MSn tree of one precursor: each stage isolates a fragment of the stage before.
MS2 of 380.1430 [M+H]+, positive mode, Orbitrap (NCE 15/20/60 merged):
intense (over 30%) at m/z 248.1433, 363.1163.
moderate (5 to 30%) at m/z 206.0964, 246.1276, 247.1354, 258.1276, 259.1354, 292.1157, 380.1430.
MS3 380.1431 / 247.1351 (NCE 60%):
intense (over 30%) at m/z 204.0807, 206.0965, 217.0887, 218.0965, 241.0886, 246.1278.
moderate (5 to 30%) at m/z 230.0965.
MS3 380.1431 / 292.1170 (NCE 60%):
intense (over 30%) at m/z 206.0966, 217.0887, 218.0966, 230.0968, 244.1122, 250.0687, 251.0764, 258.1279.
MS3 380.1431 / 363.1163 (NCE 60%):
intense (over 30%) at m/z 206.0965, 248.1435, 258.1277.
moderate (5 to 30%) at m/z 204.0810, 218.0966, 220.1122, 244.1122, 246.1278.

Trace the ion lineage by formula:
C21H22N3O2S+, minus C2H4N2O2 gives C19H18NS+
C21H22N3O2S+, minus H3N gives C21H19N2O2S+
Q: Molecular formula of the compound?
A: C21H21N3O2S
Q: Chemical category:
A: Organoheterocyclic compounds > Piperidines > Phenylpiperidines
Q: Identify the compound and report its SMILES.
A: c1ccc(-c2cccc(C=C3SC(=O)NC3=O)c2N2CCCC(N)C2)cc1
